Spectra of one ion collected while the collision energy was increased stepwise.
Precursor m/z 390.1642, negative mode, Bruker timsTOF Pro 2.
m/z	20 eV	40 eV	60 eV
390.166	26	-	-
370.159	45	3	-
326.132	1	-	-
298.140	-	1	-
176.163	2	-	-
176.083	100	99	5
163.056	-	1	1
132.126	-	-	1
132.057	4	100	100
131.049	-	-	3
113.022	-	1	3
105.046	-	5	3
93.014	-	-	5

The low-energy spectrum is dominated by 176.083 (C9H10N3O-), the high-energy spectrum by 132.057 (C7H6N3-).
adduct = [M-H]-
formula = C20H23F2N3O3
smiles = CC1Cc2c(C(=O)NC3(c4ccc(F)cc4F)CCOCC3)n[nH]c2C(C)O1
